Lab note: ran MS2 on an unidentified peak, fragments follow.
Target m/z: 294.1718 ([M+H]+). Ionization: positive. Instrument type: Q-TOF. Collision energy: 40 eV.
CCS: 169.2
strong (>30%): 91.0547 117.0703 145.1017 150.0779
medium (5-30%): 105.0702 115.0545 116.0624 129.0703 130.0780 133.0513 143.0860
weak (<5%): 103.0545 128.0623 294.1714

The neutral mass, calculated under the [M+H]+ assumption, is 294.1718 - 1.0073 = 293.1645 Da.
Neutral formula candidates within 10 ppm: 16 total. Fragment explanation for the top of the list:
C17H19N5 +1.6 ppm, 100%
C14H20FN5O -2.3 ppm, 100%
C16H24ClN3 -4.6 ppm, 69%
C16H23NO4 +6.2 ppm, 69%
C14H23N5S -9.9 ppm, 100%
Tie-break: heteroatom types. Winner C17H19N5 (+1.6 ppm, RDBE 11); runner-up C14H23N5S needs more element kinds.
Fragment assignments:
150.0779 C6H8N5+, loss of C11H12
145.1017 C11H13+, loss of C6H7N5
143.0860 C11H11+, loss of C6H9N5
133.0513 C6H5N4+, loss of C11H15N
130.0780 C10H10+, loss of C7H10N5
117.0703 C9H9+, loss of C8H11N5
115.0545 C9H7+, loss of C8H13N5
105.0702 C8H9+, loss of C9H11N5
91.0547 C7H7+, loss of C10H13N5; benzyl/tropylium
Product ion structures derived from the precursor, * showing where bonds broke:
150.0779 *Nc1ncnc2c1cnn2C
145.1017 *C1CCc2ccccc2CC1
143.0860 *C1CCc2ccccc2CC1
133.0513 *c1ncnc2c1cnn2C
Solution: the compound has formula C17H19N5 and SMILES c1cccc2c1CCC(Nc1ncnc3c1cnn3C)CC2.
Closely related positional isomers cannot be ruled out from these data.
